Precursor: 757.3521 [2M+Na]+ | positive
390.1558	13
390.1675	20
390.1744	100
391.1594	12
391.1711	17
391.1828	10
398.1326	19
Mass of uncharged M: 367.1808
Best-fit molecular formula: C20H22FN5O
Instrument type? Bruker timsTOF Pro 2
Collision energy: 60 eV
CCS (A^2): 281.5
